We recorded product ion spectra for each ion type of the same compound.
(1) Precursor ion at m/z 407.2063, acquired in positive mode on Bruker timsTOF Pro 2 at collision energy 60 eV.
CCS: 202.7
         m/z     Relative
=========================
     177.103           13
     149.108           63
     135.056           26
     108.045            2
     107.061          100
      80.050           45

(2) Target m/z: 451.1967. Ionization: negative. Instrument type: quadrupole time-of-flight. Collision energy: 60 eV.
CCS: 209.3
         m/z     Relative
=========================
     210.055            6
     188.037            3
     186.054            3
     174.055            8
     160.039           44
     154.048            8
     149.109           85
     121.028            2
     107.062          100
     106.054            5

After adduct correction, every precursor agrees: 406.1990 from 407.2063 as [M+H]+, 406.1985 from 451.1967 as [M+HCOO]-.
Which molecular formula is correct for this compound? C21H25F3N4O. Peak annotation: from the [M+H]+ precursor, 177.103 C10H13N2O+; 135.056 C7H7N2O+; 107.061 C6H7N2+; 80.050 C5H6N+. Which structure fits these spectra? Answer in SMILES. C(=O)(NC1CCN(c2ccc(C(F)(F)F)cc2)C1)c1cnn(CCC)c1C1CC1.
